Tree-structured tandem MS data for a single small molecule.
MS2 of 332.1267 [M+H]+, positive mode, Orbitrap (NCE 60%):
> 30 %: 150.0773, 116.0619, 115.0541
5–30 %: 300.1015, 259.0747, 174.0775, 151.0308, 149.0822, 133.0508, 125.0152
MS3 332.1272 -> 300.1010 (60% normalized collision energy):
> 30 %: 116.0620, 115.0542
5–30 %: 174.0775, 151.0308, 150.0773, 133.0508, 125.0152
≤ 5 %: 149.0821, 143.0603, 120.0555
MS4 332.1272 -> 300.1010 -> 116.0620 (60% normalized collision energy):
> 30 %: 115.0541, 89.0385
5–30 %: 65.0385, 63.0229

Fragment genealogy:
C16H19ClN5O+ -(CH4O)-> C15H15ClN5+ -(C6H7ClN5)-> C9H8+
Give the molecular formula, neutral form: C16H18ClN5O
Report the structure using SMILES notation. c12cnn(C)c1ncnc2NCC(C)(OC)c1cccc(Cl)c1
